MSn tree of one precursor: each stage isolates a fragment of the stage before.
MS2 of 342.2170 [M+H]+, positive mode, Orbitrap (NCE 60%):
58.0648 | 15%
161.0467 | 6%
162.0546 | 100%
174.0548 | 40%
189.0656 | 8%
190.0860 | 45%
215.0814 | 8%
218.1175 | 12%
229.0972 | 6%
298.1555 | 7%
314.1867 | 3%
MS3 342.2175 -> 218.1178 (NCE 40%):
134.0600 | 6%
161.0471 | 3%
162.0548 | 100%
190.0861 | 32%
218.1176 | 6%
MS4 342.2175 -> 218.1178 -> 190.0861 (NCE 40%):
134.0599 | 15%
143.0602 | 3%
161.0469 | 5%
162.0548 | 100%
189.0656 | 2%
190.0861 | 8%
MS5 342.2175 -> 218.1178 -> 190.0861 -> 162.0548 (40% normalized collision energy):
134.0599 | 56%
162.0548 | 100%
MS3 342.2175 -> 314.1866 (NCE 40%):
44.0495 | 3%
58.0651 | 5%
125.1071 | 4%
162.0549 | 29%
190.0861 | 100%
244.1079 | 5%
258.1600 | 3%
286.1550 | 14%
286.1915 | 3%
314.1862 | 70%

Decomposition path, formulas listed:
C20H28N3O2+ -(C7H12N2)-> C13H16NO2+ -(C2H4)-> C11H12NO2+ -(C2H4)-> C9H8NO2+
C20H28N3O2+ -(C2H4)-> C18H24N3O2+
Formula	C20H27N3O2
Name	4-[(3aR,6aS)-5-methyl-octahydropyrrolo[3,4-c]pyrrol-2-yl]-6,7-diethoxyquinoline
Smiles	CN1CC2CN(c3ccnc4cc(OCC)c(OCC)cc34)CC2C1
